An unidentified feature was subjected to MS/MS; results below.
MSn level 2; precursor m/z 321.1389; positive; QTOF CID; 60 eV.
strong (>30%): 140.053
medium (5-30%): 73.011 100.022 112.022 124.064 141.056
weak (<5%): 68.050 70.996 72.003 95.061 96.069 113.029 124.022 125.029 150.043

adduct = [M+H]+
formula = C15H20N4O2S
groups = methoxy; urea; pyridine; thiazole
smiles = COc1ncc(C)cc1NC(=O)NC(C)(C)c1nc(C)cs1
